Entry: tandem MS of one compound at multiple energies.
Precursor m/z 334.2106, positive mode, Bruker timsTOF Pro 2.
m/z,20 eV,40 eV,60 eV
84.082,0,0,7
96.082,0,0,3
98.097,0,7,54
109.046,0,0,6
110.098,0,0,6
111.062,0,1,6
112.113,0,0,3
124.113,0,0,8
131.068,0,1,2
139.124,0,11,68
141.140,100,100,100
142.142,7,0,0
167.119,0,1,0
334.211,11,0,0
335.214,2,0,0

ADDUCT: [M+H]+
FORMULA: C16H26F3N3O
SMILES: O=C(NC(C1CCCC1)C(F)(F)F)N1CCN2CCCCC2C1
